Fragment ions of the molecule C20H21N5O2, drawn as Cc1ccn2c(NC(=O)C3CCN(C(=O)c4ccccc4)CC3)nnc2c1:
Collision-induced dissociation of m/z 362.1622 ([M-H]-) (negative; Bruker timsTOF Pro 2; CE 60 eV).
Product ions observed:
n;mass/charge;intensity %;annotation
1;256.1104;23;
2;147.0676;23;C7H7N4-
3;132.0571;100;C7H6N3-
4;120.0453;3;C7H6NO-
5;105.0451;2;C6H5N2-
6;91.0307;2;
7;65.0152;6;
CCS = 198.7
